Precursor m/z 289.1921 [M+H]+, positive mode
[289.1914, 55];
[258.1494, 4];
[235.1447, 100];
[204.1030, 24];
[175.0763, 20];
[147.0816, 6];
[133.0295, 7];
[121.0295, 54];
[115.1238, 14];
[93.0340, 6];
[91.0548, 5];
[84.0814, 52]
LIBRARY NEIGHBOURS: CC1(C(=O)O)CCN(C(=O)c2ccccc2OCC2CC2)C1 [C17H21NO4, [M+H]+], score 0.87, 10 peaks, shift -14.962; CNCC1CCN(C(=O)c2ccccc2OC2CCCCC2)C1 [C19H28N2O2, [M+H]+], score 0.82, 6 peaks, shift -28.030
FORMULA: C17H24N2O2
FRAGMENTS: 235.1447 C13H19N2O2+, 204.1030 C12H14NO2+, 175.0763 C11H11O2+, 121.0295 C7H5O2+, 84.0814 C5H10N+
GROUPS: amide, secondary amine, benzene ring, piperidine
SMILES: C1CCC(NC)CN1C(=O)c1ccccc1OCC1CC1
INSTRUMENT: Bruker timsTOF Pro 2
COLLISION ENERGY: 20/40/60 eV combined
